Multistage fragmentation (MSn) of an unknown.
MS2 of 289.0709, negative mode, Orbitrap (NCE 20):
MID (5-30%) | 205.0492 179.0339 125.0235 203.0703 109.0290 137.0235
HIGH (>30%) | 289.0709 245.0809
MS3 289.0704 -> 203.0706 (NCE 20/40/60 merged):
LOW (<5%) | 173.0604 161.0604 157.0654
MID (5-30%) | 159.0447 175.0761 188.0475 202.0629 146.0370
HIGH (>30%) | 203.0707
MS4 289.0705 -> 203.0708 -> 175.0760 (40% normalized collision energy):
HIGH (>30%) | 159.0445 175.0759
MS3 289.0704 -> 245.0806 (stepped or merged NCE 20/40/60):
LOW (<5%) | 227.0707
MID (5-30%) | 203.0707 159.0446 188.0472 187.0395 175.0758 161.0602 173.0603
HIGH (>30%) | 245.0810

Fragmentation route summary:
C15H13O6- -(C3H2O3)-> C12H11O3- -(CO)-> C11H11O2-
C15H13O6- -(CO2)-> C14H13O4-
ADDUCT: [M-H]-
FORMULA: C15H14O6
NP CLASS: Shikimates and Phenylpropanoids; Flavonoids; Flavan-3-ols
SMILES: Oc1cc(O)c2c(c1)OC(c1ccc(O)c(O)c1)C(O)C2
REPORTED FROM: Camellia sinensis, Vitis vinifera and 508 more
